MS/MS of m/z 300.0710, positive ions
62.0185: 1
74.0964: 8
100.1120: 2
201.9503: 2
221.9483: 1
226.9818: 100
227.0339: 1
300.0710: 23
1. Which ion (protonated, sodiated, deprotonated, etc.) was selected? [M+H]+
2. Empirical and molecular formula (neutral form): C12H18BrN3O
3. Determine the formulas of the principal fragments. 226.9818 C8H8BrN2O+, 74.0964 C4H12N+
4. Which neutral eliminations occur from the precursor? C4H11N (diethylamine) to 226.9818
5. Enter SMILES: CCN(CC)CCNC(=O)c1ccc(Br)cn1
6. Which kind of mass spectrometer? Orbitrap ID-X
7. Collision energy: 20% (normalized)
